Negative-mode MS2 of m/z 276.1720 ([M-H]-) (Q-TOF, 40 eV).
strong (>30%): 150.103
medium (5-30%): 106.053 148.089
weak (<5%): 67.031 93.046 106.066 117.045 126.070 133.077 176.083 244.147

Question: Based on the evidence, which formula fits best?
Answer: C15H23N3O2
Question: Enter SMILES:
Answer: COC1(CC(=O)N2CCCCC2c2ncc[nH]2)CCC1
